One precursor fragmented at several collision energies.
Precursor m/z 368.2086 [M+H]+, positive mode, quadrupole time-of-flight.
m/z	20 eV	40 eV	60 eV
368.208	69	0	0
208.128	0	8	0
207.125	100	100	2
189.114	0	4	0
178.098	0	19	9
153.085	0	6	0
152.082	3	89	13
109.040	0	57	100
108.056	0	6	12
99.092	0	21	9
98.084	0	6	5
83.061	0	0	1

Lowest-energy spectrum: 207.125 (C10H15N4O+) on top. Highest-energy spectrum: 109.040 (C5H5N2O+) on top.
fragments: 207.125 C10H15N4O+, 178.098 C9H12N3O+, 152.082 C7H10N3O+, 109.040 C5H5N2O+, 108.056 C5H6N3+, 99.092 C5H11N2+
formula: C20H25N5O2
smiles: Cc1cc(C(=O)N2CCN(CC(=O)N3CCCc4ccccc43)CC2)[nH]n1
